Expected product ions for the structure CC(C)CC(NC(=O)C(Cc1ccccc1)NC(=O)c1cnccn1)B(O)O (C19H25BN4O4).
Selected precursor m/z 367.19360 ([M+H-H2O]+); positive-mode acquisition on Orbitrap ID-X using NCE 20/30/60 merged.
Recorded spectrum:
|mz|Height|Annotation|
|:-:|:-:|:-:|
|367.19341|14|C19H24BN4O3+|
|253.10814|4|C14H13N4O+|
|227.10043|3||
|226.09732|100|C13H12N3O+|
|220.12522|5||
|219.06823|2|C8H8BN4O3+|
|208.08675|37|C13H10N3+|
|181.07588|5||
|125.03429|11||
|103.05390|30|C8H7+|
|97.03933|51||
|91.05391|11|C7H7+|
|79.02871|6|C4H3N2+|
|71.08527|2|C5H11+|
|52.01794|3||
